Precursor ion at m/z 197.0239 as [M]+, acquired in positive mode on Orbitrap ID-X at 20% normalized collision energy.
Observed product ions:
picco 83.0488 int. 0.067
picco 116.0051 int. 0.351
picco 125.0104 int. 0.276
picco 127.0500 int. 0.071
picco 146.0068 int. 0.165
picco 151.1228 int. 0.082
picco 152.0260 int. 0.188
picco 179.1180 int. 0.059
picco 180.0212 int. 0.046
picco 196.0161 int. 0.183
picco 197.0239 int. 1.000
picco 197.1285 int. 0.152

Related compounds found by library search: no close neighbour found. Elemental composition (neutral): C9H8ClNO2. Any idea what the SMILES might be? O=C(O)c1cc2c(cc1Cl)NCC2.
